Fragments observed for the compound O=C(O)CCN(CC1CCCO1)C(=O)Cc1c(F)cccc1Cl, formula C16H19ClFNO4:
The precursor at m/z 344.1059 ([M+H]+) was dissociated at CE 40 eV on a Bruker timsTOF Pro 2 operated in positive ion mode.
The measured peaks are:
<peaks>
(67.0545, 2.5);
(70.0652, 17.0);
(72.0444, 3.0);
(84.0443, 3.9);
(84.0807, 2.0);
(85.0646, 19.0);
(90.0551, 3.4);
(96.0811, 9.8);
(102.0551, 2.9);
(111.0813, 2.2);
(114.0920, 70.3);
(143.0065, 100.0);
(156.1021, 5.6);
(174.1130, 15.4)
</peaks>
